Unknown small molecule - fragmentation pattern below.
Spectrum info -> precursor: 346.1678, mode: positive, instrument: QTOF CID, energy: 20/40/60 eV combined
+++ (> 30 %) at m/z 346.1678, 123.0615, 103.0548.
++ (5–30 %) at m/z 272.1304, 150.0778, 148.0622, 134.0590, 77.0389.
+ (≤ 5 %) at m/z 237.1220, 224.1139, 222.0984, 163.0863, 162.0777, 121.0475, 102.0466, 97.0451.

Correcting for [M+H]+, the parent compound comes out at 346.1678 - 1.0073 = 345.1605 Da.
Accurate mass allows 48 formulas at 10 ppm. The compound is C17H20FN5O2 (+1.2 ppm, 10 rings plus double bonds).
Interpreting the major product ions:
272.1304 C14H15FN5+, loss of C3H6O2 (methyl acetate or propionic acid)
150.0778 C6H8N5+, loss of C11H13FO2
148.0622 C6H6N5+, loss of C11H15FO2
123.0615 C8H8F+, loss of C9H13N5O2
77.0389 C6H5+, loss of C11H16FN5O2; phenyl
Each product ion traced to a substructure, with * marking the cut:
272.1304 *n1cnc2c(N(C)CCc3ccc(F)cc3)ncnc21
150.0778 *N(C)c1ncnc2c1ncn2*
148.0622 *N(C)c1ncnc2c1ncn2*
123.0615 *CCc1ccc(F)cc1
Structure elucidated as CN(CCc1ccc(F)cc1)c1ncnc2c1ncn2C(CO)CO; its formula is C17H20FN5O2.
